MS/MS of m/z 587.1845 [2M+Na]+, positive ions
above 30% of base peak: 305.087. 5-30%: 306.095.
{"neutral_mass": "282.0980", "formula": "C14H13F3N2O", "instrument": "Bruker timsTOF Pro 2", "collision_energy": "20/40/60 eV combined", "ccs": "227.8"}
